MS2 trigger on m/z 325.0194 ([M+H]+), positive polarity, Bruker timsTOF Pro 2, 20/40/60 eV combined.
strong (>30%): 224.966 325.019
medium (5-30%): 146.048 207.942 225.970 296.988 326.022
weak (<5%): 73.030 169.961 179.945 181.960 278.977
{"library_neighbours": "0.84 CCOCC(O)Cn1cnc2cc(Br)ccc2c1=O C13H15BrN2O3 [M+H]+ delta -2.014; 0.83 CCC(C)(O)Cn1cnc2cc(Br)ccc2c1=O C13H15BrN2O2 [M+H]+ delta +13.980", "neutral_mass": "324.0110", "formula": "C13H13BrN2O3", "fragments": "296.988 C11H10BrN2O3+, 278.977 C11H8BrN2O2+, 224.966 C8H6BrN2O+, 207.942 C8H3BrNO+, 146.048 C8H6N2O+, 73.030 C3H5O2+", "neutral_losses": "C2H4 (ethylene) to 296.988; C2H6O (ethanol) to 278.977", "rdbe": "8", "name": "ethyl 3-(7-bromo-4-oxo-3,4-dihydroquinazolin-3-yl)propanoate", "smiles": "CCOC(=O)CCn1cnc2cc(Br)ccc2c1=O"}
